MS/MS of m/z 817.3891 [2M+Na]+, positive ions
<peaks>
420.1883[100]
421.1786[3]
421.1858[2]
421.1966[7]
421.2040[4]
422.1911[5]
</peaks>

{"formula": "C22H27N3O4", "instrument": "Bruker timsTOF Pro 2", "collision_energy": "20 eV", "ccs": "283.9"}
